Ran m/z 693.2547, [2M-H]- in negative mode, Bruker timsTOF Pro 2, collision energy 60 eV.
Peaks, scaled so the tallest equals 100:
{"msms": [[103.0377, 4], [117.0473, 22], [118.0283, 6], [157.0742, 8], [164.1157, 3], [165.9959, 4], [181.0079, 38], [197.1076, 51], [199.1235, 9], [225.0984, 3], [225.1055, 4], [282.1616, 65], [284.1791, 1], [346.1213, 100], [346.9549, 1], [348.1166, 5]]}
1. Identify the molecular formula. C17H21N3O3S
2. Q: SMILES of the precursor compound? C=CCNC(=O)C1(NS(=O)(=O)c2ccc(C#N)cc2)CCCCC1
